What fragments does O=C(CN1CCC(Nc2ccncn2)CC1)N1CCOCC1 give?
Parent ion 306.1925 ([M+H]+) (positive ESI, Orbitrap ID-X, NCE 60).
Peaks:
-----
42.034/4 (C2H4N+)
44.049/8 (C2H6N+)
55.054/4 (C4H7+)
69.070/3 (C5H9+)
94.065/3 (C6H8N+)
95.060/6 (C5H7N2+)
96.080/100 (C6H10N+)
98.096/9 (C6H12N+)
100.075/40 (C5H10NO+)
124.075/5 (C7H10NO+)
148.086/73 (C8H10N3+)
157.097/3 (C7H13N2O2+)
-----
